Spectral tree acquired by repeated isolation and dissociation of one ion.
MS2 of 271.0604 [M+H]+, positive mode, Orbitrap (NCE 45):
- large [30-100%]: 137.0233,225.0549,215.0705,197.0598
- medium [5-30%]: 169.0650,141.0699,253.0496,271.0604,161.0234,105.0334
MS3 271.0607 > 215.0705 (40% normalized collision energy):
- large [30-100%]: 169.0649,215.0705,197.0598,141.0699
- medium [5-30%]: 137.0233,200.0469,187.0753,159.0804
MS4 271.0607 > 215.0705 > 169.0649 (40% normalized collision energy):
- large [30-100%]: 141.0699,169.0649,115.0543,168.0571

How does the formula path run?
C15H11O5+ -(C2O2)-> C13H11O3+ -(CH2O2)-> C12H9O+
FORMULA: C15H10O5
NP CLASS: Shikimates and Phenylpropanoids; Flavonoids
SMILES: O=c1cc(-c2ccc(O)c(O)c2)oc2cc(O)ccc12
NAME: 7,3',4'-Trihydroxyflavone
